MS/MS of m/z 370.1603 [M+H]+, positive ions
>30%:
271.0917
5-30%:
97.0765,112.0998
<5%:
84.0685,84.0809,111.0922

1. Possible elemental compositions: C18H28NO3PS (+0.7 ppm), C17H24FN3O3S (+2.1 ppm), C12H27N5O4S2 (+7.0 ppm); 75 CHNOPSFCl formulas within 10 ppm
2. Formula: C17H24FN3O3S
3. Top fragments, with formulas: 271.0917 C12H16FN2O2S+, 112.0998 C6H12N2+, 97.0765 C5H9N2+
4. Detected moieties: amide, tertiary amine, sulfonamide, benzene ring, piperazine, pyrrolidine, aryl fluoride
5. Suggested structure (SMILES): CC(C(=O)N1CCCC1)N1CCN(S(=O)(=O)c2cccc(F)c2)CC1
6. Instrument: Bruker timsTOF Pro 2
7. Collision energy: 40 eV
8. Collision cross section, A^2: 189.3
